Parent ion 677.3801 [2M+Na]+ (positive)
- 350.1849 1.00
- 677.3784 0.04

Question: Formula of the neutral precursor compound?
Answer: C19H25N3O2
Question: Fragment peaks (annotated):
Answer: 350.1849 C19H25N3NaO2+
Question: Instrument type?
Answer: Bruker timsTOF Pro 2
Question: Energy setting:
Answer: stepped 20/40/60 eV
Question: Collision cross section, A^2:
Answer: 277.0
